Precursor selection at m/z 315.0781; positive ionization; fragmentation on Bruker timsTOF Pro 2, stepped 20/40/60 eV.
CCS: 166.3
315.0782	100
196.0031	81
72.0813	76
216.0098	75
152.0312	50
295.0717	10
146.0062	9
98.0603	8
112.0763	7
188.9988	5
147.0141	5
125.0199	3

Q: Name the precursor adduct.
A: [M+H]+
Q: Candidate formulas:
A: C14H13F3N2OS (+2.4 ppm), C19H10N2O3 (+5.4 ppm), C14H8F2N6O (-6.2 ppm), C16H11F5O (-6.9 ppm), C10H20Cl2N4OS (-8.5 ppm); 72 CHNOPSFCl formulas within 10 ppm
Q: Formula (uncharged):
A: C14H13F3N2OS
Q: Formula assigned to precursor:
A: C14H14F3N2OS+
Q: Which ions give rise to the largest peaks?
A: 216.0098 C9H5F3NS+, 196.0031 C9H4F2NS+, 72.0813 C4H10N+
Q: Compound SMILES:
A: CN(C(=O)CSc1ccc(C#N)c(C(F)(F)F)c1)C1CC1
